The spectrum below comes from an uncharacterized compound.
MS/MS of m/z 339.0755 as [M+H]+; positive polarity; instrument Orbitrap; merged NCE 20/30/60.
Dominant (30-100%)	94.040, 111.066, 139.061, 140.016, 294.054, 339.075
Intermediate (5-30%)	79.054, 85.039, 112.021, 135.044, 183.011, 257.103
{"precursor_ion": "C13H15N4O5S+", "formula": "C13H14N4O5S", "groups": "carboxylic acid, amide, aniline nitrogen, sulfonamide, benzene ring, pyrazole", "smiles": "Cc1cc(S(=O)(=O)Nc2cnn(CC(N)=O)c2)ccc1C(=O)O"}
